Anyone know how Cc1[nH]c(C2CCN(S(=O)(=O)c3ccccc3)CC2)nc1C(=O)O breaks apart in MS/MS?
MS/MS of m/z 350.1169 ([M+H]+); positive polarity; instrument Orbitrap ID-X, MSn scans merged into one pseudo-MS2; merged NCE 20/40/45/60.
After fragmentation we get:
Mass	54.0338	55.0416	56.0495	80.0494	82.0525	82.0651	95.0491	107.0603	108.0682	121.0760	133.0760	134.0839	135.0553	135.0917	153.0658	162.1027	163.1104	178.0976	190.0976	350.1168
Relative	9	7	16	7	9	33	6	4	14	8	6	8	7	11	8	8	71	15	52	100
